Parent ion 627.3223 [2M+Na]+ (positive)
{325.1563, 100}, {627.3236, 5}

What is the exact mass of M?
302.1664
Empirical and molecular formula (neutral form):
C14H26N2O3S
Calc. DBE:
3
Instrument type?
Bruker timsTOF Pro 2
Which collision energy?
20 eV
CCS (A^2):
248.0
